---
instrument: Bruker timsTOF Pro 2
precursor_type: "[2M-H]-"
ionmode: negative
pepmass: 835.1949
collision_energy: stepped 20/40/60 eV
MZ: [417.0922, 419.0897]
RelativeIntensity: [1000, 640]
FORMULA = C19H23BrN4O2
